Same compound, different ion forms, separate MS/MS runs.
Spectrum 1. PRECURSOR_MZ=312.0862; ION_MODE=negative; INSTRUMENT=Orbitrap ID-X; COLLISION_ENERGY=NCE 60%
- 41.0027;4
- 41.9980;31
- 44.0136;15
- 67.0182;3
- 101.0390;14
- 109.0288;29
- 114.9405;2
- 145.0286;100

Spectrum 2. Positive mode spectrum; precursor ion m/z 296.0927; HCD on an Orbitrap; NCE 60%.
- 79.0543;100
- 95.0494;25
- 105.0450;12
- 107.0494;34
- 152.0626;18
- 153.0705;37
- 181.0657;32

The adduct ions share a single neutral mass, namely 313.0935 from 312.0862 as [M-H]-; 313.0960 from 296.0927 as [M+H-H2O]+.
1. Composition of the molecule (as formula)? C17H15NO5
2. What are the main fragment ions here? from the [M-H]- precursor, 145.0286 C9H5O2-; 109.0288 C6H5O2-; 101.0390 C8H5-; 44.0136 CH2NO-; 41.9980 CNO-
3. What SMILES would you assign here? O=C(NCCC(O)c1ccco1)c1cc(=O)c2ccccc2o1
